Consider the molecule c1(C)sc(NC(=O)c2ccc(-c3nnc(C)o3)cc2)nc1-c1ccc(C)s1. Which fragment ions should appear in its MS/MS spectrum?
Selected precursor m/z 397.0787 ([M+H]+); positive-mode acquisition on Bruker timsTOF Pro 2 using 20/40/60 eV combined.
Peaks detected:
187.0508 -> 1.000 C10H7N2O2+; 397.0804 -> 0.751 C19H17N4O2S2+; 90.0343 -> 0.353 C6H4N+; 118.0291 -> 0.183 C7H4NO+; 159.0558 -> 0.150 C9H7N2O+; 379.0682 -> 0.050 C19H15N4OS2+; 146.0240 -> 0.040; 103.0544 -> 0.035
